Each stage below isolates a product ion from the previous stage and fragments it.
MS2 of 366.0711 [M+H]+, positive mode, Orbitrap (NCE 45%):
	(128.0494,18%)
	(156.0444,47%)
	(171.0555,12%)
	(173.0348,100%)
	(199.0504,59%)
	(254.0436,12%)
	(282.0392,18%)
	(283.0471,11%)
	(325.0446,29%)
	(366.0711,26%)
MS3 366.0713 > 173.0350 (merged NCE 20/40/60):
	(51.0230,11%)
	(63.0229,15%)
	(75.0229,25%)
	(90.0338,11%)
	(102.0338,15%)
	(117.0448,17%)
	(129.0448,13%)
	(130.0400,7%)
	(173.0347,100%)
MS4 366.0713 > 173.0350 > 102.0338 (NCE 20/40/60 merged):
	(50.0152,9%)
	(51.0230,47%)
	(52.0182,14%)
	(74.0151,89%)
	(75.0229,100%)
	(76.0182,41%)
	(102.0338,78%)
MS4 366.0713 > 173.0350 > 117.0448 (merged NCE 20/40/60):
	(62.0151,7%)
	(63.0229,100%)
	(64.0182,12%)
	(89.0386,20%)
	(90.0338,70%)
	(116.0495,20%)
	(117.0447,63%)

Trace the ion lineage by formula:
C19H13FN3O2S+ -(C10H8FNS)-> C9H5N2O2+ -(C2HNO2)-> C7H4N+
C19H13FN3O2S+ -(C10H8FNS)-> C9H5N2O2+ -(C2O2)-> C7H5N2+
{"formula": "C19H12FN3O2S", "smiles": "CC1=NN=C(c2cc3c(F)cccc3s2)c2cc3oc(=O)[nH]c3cc2C1", "name": "Afizagabar"}
